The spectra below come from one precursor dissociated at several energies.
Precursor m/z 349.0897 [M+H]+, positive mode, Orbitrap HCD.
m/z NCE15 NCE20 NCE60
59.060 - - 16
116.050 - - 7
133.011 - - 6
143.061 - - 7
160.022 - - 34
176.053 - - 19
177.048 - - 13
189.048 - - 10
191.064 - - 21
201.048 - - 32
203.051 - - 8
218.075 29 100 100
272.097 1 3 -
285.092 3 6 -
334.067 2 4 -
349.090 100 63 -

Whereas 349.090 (C14H17N6OS2+) is the most intense fragment under gentle conditions, 218.075 (C11H12N3S+) prevails under harsh ones.
FORMULA	C14H16N6OS2
SMILES	C[S+]([O-])c1nncn1Cc1nc(N)c2c3c(sc2n1)CCCC3
